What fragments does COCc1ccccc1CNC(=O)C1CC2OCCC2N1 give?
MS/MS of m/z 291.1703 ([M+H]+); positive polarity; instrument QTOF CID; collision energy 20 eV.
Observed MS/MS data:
112.0766, Intensität 100 "C6H10NO+"; 259.1447, Intensität 94 "C15H19N2O2+"; 291.1708, Intensität 39 "C16H23N2O3+"; 152.1080, Intensität 35 "C9H14NO+"; 120.0817, Intensität 34 "C8H10N+"; 105.0706, Intensität 12 "C8H9+"; 231.1497, Intensität 10 "C14H19N2O+"; 148.0765, Intensität 7 "C9H10NO+"; 214.1238, Intensität 6 "C14H16NO+"; 94.0656, Intensität 6 "C6H8N+"; 241.1346, Intensität 5 "C15H17N2O+"; 230.1180, Intensität 5 "C14H16NO2+"; 135.0814, Intensität 4 "C9H11O+"; 196.1123, Intensität 4 "C14H14N+"; 119.0503, Intensität 3 "C8H7O+"; 186.0672, Intensität 2 "C12H10O2+"
Collision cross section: 167.2
